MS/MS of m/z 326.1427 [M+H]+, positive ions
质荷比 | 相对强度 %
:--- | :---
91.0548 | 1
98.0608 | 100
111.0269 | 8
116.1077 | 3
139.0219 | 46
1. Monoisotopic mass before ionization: 325.1348
2. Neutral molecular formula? C16H23NO4S
3. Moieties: amide; sulfone; benzene ring; morpholine
4. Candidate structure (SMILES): Cc1ccc(S(=O)(=O)CCC(=O)N2CCOCC2(C)C)cc1
5. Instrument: Bruker timsTOF Pro 2
6. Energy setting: 40 eV
7. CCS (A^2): 177.6
